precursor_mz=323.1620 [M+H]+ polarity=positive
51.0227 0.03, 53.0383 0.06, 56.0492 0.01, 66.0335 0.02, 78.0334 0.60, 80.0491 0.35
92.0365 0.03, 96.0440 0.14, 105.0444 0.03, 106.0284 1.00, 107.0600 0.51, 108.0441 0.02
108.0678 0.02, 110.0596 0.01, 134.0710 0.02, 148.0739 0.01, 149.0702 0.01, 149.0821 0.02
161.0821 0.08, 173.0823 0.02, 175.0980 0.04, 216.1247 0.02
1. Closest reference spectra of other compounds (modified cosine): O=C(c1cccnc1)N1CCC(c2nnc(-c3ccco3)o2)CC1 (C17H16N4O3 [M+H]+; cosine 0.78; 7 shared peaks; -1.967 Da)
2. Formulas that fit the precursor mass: C17H18N6O (+1.6 ppm), C17H26N2S2 (+3.1 ppm), C13H26N2O5S (-4.7 ppm); 21 CHNOPSFCl formulas within 5 ppm
3. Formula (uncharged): C17H18N6O
4. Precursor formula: C17H19N6O+
5. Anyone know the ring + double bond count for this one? 12
6. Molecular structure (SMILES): Cc1cccc2nnc(N3CCN(C(=O)c4cccnc4)CC3)n12
7. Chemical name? 1-{5-METHYL-[1,2,4]TRIAZOLO[4,3-A]PYRIDIN-3-YL}-4-(PYRIDINE-3-CARBONYL)PIPERAZINE
8. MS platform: Orbitrap ID-X
9. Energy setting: 60% (normalized)
